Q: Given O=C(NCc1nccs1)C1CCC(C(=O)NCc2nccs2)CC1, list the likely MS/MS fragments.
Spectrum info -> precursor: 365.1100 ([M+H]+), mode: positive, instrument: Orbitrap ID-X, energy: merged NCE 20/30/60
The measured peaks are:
79.0544 (93, C6H7+), 81.0700 (883, C6H9+), 86.0061 (26, C3H4NS+), 98.0061 (676, C4H4NS+), 109.0646 (23, C7H9O+), 115.0323 (999, C4H7N2S+), 116.0167 (93), 205.0793 (75, C11H13N2S+), 223.0900 (573, C11H15N2OS+), 251.0849 (256, C12H15N2O2S+), 347.0993 (28, C16H19N4OS2+), 365.1098 (57, C16H21N4O2S2+)
